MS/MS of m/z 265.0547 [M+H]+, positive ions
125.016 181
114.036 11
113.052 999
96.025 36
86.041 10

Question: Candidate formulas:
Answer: C11H15ClFO2P (-3.0 ppm), C13H10ClFN2O (+3.2 ppm), C7H11F3O7 (+6.6 ppm), C13H12O4S (+6.8 ppm), C16H6F2N2 (-9.4 ppm); 35 CHNOPSFCl formulas within 10 ppm
Question: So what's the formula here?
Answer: C13H10ClFN2O
Question: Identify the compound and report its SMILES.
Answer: C(C(=O)Nc1ccncc1F)c1ccc(Cl)cc1
Question: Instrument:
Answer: Bruker timsTOF Pro 2
Question: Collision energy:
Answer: 40 eV
Question: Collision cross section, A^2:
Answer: 160.7
